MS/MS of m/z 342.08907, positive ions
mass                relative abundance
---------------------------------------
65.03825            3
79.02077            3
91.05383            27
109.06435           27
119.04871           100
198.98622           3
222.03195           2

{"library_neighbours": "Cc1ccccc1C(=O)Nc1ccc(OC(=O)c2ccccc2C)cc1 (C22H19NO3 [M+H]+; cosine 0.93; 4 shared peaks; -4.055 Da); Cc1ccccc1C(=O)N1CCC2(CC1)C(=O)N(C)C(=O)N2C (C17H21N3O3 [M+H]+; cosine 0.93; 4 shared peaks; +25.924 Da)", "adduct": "[M+H]+", "neutral_mass": "341.0819", "formula": "C19H16ClNO3", "groups": "amide; alcohol; benzene ring; furan; aryl chloride", "smiles": "Cc1cccc(C(=O)Nc2ccc(-c3ccc(CO)o3)c(Cl)c2)c1", "instrument": "Orbitrap ID-X", "collision_energy": "NCE 60"}
